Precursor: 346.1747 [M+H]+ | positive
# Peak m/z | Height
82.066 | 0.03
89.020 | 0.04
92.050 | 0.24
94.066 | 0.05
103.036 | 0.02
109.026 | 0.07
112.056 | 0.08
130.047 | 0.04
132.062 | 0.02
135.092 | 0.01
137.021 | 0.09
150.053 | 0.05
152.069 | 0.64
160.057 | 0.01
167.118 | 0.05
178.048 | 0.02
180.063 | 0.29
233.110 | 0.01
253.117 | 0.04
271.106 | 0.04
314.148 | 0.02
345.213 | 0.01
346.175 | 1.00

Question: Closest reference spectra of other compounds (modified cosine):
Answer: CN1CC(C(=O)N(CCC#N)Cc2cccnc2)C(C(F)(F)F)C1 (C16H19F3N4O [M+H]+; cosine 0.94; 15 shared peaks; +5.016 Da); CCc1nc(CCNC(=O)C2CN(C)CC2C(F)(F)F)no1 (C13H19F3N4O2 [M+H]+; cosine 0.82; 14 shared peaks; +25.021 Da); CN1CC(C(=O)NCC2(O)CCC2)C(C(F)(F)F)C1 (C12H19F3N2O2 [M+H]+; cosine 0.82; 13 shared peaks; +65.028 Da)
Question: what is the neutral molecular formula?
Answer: C16H22F3N3O2
Question: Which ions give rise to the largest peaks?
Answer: 180.063 C7H9F3NO+, 152.069 C6H9F3N+, 137.021 C5H4F3O+
Question: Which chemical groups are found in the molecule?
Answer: amide; methoxy; tertiary amine; pyridine; pyrrolidine; trifluoromethyl
Question: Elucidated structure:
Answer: COCCN(Cc1cccnc1)C(=O)C1CN(C)CC1C(F)(F)F
Question: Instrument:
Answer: Bruker timsTOF Pro 2
Question: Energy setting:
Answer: 20/40/60 eV combined
Question: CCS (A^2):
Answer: 176.1
